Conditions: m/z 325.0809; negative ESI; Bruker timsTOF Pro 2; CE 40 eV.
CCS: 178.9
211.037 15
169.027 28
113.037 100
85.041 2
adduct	[M-H]-
neutral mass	326.0878
candidate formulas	C15H13F3N2O3 (+1.1 ppm), C18H12F2N2O2 (+4.6 ppm), C11H20FN2O4PS (+5.0 ppm), C7H14F4N4O6 (+9.9 ppm); 81 CHNOPSFCl formulas within 10 ppm
formula	C15H13F3N2O3
groups	amide, benzene ring, furan, trifluoromethyl
smiles	CNC(=O)CNC(=O)c1ccc(-c2cccc(C(F)(F)F)c2)o1
